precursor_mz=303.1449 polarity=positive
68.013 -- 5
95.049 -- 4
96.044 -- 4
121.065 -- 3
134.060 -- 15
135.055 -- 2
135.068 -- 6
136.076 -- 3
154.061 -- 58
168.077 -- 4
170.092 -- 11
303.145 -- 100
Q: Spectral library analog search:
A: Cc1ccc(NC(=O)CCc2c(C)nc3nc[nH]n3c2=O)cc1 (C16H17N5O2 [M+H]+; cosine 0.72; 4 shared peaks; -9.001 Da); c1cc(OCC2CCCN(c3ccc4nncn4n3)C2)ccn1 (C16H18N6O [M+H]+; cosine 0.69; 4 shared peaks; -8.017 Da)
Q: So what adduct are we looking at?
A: [M+H]+
Q: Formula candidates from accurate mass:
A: C11H23FO8 (-0.2 ppm), C15H18N4O3 (-0.9 ppm), C9H24Cl2N6O (-4.1 ppm); 18 CHNOPSFCl formulas within 5 ppm
Q: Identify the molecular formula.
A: C15H18N4O3
Q: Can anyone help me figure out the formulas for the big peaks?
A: 170.092 C7H12N3O2+; 168.077 C7H10N3O2+; 154.061 C6H8N3O2+; 135.068 C8H9NO+; 134.060 C8H8NO+; 95.049 C6H7O+
Q: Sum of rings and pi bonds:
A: 9
Q: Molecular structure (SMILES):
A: CCN(N=Cc1ccc(OC)cc1)c1cc(=O)n(C)c(=O)[nH]1
Q: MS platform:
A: Orbitrap ID-X
Q: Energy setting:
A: merged NCE 20/45/60
